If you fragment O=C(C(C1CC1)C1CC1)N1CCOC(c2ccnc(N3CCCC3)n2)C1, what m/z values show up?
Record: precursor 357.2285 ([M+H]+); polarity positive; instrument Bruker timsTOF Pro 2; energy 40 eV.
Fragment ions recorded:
192.1137 [100]
95.0865 [25]
261.1356 [21]
166.1235 [20]
150.0670 [18]
235.1562 [12]
164.1181 [10]
190.0984 [7]
125.0842 [6]
93.0708 [5]
150.1031 [5]
124.0763 [4]
139.0875 [4]
178.0979 [3]
233.1402 [3]
162.1028 [3]
122.0606 [2]
180.1135 [2]
357.2289 [2]
